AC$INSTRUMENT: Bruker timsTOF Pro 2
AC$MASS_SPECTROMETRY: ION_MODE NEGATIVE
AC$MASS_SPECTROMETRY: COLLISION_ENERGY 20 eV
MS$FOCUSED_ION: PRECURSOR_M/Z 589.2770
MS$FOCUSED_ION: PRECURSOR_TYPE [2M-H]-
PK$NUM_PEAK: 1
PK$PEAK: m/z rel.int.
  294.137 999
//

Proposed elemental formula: C16H17N5O.
